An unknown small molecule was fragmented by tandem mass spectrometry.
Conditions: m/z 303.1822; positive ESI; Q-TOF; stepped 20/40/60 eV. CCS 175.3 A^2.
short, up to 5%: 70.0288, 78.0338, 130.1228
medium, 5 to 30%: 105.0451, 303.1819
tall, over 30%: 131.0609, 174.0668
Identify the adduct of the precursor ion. [M+H]+
Formula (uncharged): C16H22N4O2
SMILES: CCC1(C)CN(C(=O)NCc2cn3ccccc3n2)CCO1
